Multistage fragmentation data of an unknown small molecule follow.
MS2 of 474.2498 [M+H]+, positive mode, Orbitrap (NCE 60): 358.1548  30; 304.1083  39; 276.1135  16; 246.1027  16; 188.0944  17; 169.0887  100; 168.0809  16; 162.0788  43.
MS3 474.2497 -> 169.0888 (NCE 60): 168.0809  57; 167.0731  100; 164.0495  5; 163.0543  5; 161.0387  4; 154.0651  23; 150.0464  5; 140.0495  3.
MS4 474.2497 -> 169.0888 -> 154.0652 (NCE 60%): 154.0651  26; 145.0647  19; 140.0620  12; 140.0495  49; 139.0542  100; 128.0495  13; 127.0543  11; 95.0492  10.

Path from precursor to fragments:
C27H32N5O3+ -(C15H21N4O3)-> C12H11N+ -(CH3)-> C11H8N+
1. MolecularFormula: C27H31N5O3
2. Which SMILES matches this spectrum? COc1cc(C(=O)N2CCC(O)C(N)C2)cc2nc(-c3cc4ccccc4n3CC3CC3)n(C)c12
